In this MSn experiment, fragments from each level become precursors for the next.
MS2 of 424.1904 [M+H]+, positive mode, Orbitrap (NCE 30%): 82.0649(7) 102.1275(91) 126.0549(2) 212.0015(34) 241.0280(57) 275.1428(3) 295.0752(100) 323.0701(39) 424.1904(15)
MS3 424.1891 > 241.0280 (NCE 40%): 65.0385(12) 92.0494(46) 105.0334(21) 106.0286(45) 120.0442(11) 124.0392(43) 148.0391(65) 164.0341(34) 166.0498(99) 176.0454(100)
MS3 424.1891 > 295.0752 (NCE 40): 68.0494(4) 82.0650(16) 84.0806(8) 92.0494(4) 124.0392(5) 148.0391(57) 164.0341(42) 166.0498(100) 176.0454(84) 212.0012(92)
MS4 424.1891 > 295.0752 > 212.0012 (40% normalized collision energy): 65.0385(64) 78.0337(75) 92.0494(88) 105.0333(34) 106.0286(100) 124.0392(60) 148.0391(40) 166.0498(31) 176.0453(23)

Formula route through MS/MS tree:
C20H30N3O5S+ -(C11H21NO)-> C9H9N2O4S+
C20H30N3O5S+ -(C7H15NO)-> C13H15N2O4S+ -(C5H9N)-> C8H6NO4S+
Best-fit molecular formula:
C20H29N3O5S
Structure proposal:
CCCN(CCC)C(=O)C1CCN(S(=O)(=O)c2ccc3c(c2)NC(=O)CO3)CC1
